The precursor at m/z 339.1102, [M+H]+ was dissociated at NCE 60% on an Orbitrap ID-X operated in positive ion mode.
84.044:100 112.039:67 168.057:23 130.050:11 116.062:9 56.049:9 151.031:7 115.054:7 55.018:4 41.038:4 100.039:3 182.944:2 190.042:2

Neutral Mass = 338.1033
Candidate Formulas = C14H15FN4O5 (+0.8 ppm), C16H19ClN2O4 (-1.2 ppm), C10H20ClN6O3P (+1.8 ppm), C11H19ClF4N2O3 (+2.6 ppm), C17H20ClFN2S (+2.8 ppm); 41 CHNOPSFCl formulas within 5 ppm
Formula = C16H19ClN2O4
Fragments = 168.057 C9H11ClN+, 112.039 C5H6NO2+, 84.044 C4H6NO+
Rdbe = 8
Groups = amide; imide; methoxy; benzene ring; aryl chloride
Smiles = c1(Cl)cccc(C(C)(CNC(=O)CN2C(=O)CCC2=O)OC)c1
